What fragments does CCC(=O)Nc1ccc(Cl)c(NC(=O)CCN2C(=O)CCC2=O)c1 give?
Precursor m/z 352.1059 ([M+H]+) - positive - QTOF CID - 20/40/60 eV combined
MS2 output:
* 84.045 2 "C4H6NO+"
* 108.069 5 "C6H8N2+"
* 112.040 5 "C5H6NO2+"
* 126.056 11 "C6H8NO2+"
* 143.038 5 "C6H8ClN2+"
* 154.051 100 "C7H8NO3+"
* 199.064 12 "C9H12ClN2O+"
